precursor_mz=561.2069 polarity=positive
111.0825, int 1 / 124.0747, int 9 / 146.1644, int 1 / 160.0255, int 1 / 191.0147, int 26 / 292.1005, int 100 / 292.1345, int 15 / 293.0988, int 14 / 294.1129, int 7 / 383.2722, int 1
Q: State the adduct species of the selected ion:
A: [2M+Na]+
Q: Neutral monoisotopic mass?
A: 269.1086
Q: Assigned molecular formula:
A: C13H19NO3S
Q: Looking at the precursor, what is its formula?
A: C26H38N2NaO6S2+
Q: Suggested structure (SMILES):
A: S(=O)(=O)(CCN1CCCC1CO)c1ccccc1
Q: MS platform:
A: Bruker timsTOF Pro 2
Q: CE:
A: 40 eV
Q: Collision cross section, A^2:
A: 222.3
